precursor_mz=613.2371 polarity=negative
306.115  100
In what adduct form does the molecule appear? [2M-H]-. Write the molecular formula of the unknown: C16H18FNO4. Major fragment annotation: 306.115 C16H17FNO4-. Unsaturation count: 8. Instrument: Bruker timsTOF Pro 2. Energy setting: 20 eV. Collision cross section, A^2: 244.1.
